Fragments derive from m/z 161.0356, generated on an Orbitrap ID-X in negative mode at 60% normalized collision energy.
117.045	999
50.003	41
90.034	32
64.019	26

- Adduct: [M-H]-
- State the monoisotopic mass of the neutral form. 162.0429
- Neutral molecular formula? C8H6N2O2
- Formula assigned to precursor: C8H5N2O2-
- Can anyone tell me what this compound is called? 1H-pyrrolo[3,2-b]pyridine-5-carboxylic acid
- Putative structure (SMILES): O=C(O)c1ccc2[nH]ccc2n1
